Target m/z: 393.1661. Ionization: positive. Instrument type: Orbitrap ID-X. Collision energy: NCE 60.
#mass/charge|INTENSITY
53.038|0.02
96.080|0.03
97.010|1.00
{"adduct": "[M+H]+", "neutral_mass": "392.1592", "formula": "C20H28N2O2S2", "rdbe": "8", "smiles": "CC(C)c1ccc(S(=O)(=O)NCC2CCN(Cc3cccs3)CC2)cc1"}
